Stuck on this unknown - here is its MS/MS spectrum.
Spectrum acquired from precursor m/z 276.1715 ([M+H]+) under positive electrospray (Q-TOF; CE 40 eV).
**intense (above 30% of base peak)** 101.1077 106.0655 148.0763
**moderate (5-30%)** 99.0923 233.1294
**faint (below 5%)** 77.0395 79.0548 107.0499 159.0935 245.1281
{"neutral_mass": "275.1634", "precursor_ion": "C15H22N3O2+", "fragments": "233.1294 C13H17N2O2+, 148.0763 C9H10NO+, 106.0655 C7H8N+, 101.1077 C5H13N2+, 99.0923 C5H11N2+, 79.0548 C6H7+, 77.0395 C6H5+", "diagnostic_ions": "77.0395 = phenyl", "formula": "C15H21N3O2", "rdbe": "7", "groups": "amide; tertiary amine; benzene ring; piperazine", "smiles": "CC(=O)Nc1cccc(CC(=O)N2CCN(C)CC2)c1", "name": "N-{3-[2-(4-methylpiperazin-1-yl)-2-oxoethyl]phenyl}acetamide"}
